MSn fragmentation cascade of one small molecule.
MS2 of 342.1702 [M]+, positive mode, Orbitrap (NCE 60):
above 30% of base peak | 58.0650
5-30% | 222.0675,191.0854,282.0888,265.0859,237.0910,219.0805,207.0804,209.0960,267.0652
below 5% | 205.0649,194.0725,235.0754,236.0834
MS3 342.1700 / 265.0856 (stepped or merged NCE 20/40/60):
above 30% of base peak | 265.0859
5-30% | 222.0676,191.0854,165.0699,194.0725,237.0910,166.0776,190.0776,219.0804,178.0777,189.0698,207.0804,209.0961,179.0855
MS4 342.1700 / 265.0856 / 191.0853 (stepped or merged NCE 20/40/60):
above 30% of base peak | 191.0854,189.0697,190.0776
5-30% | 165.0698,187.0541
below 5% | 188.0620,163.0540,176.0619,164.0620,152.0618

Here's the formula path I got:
C20H24NO4+, minus C3H11NO gives C17H13O3+
1. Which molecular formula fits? C20H24NO4+
2. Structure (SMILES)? c1c2c3c(c(O)c1OC)-c1c(ccc(OC)c1O)CC3[N+](C)(C)CC2
3. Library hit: Magnoflorine
